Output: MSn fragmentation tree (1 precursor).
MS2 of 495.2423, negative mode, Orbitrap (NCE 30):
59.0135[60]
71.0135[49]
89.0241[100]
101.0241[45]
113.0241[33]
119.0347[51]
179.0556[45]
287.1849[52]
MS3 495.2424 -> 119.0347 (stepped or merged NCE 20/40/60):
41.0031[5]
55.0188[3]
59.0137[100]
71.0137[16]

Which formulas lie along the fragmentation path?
C22H39O12- -(C18H32O8)-> C4H7O4-
{"adduct": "[M+HCOO]-", "formula": "C21H38O10", "np_class": "Terpenoids; Sesquiterpenoids; Eudesmane sesquiterpenoids", "smiles": "CC(C)(O)C1CCC2(CO)C(O)CCC(C)(O)C2C1OC1OC(CO)C(O)C(O)C1O", "name": "Dictamnoside D"}
